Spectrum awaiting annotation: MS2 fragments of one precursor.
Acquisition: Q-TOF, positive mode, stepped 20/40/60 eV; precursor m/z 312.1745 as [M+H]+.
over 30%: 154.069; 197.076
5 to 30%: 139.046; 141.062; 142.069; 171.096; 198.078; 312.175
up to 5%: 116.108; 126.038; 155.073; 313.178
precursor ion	C15H26N3O2S+
formula	C15H25N3O2S
rdbe	5
smiles	CCc1nc(CCNC(=O)NCC2CCC(O)C2)sc1C
